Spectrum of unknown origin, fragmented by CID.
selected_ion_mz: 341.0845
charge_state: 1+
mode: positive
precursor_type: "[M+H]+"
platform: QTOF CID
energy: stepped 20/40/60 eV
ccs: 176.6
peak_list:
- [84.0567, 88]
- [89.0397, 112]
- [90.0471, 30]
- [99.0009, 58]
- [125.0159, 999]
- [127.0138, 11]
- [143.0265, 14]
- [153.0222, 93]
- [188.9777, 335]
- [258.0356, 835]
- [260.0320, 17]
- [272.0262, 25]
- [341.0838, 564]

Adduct [M+H]+ -> M = 341.0845 - 1.0073 = 340.0772 Da
formula_candidates=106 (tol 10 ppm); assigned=C14H17ClN4O2S; error=+3.4 ppm; rdbe=8
Top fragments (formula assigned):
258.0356 C11H13ClNO2S+, loss of C3H5N3
188.9777 C7H6ClO2S+, loss of C7H12N4
125.0159 C7H6Cl+, loss of C7H12N4O2S; chlorobenzyl
89.0397 C7H5+, loss of C7H13ClN4O2S
84.0567 C3H6N3+, loss of C11H12ClNO2S
Substructure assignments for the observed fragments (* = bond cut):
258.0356 *C1CCCN1S(=O)(=O)c1ccc(C)c(Cl)c1
188.9777 *S(=O)(=O)c1ccc(C)c(Cl)c1
125.0159 *c1ccc(C)c(Cl)c1
89.0397 *c1ccc(C)c(*)c1
The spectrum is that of 3-[1-(3-chloro-4-methylbenzenesulfonyl)pyrrolidin-2-yl]-4-methyl-4H-1,2,4-triazole, C14H17ClN4O2S, SMILES C1(c2nncn2C)CCCN1S(=O)(=O)c1ccc(C)c(Cl)c1.
Positional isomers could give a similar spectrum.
